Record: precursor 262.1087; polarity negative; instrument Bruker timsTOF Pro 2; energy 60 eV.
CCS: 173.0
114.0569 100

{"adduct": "[M-H]-", "neutral_mass": "263.1158", "candidate_formulas": "C14H17NO4 (+0.8 ppm), C12H19F2NOS (+1.7 ppm), C9H17F4NO3 (+5.8 ppm), C12H22FNS2 (-6.8 ppm), C12H14FN5O (-8.6 ppm); 14 CHNOPSFCl formulas within 10 ppm", "formula": "C14H17NO4", "fragments": "114.0569 C5H8NO2-", "smiles": "C(=O)(O)C1CCCN1C(=O)Cc1ccccc1OC", "name": "(2R)-1-[2-(2-methoxyphenyl)acetyl]pyrrolidine-2-carboxylic acid"}
